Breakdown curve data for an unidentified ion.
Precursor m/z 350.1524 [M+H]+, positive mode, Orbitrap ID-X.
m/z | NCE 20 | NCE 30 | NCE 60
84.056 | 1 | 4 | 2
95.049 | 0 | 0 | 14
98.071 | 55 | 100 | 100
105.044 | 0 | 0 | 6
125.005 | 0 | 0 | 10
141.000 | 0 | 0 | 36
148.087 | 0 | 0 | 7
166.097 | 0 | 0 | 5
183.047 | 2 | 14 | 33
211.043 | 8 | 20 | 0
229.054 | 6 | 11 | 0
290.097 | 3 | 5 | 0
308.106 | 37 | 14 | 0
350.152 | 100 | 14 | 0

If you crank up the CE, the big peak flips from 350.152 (C17H24N3O3S+) to 98.071 (C4H8N3+).
1. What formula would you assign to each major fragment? 308.106 C14H18N3O3S+; 211.043 C10H11O3S+; 183.047 C9H11O2S+; 141.000 C6H5O2S+; 98.071 C4H8N3+
2. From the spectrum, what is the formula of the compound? C17H23N3O3S
3. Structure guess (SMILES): Cc1cc(NC(=O)CCCS(=O)(=O)c2ccccc2)n(C(C)C)n1
